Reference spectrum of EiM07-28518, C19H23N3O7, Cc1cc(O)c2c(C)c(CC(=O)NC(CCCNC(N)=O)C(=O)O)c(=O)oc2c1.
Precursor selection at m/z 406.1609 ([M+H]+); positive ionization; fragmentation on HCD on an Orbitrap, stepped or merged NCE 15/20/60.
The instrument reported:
abundant:
203.070 [C12H11O3+] 231.065 [C13H11O4+]
less abundant:
175.075 [C11H11O2+] 389.135 [C19H21N2O7+]
low abundance:
70.065 [C4H8N+] 406.161 [C19H24N3O7+]
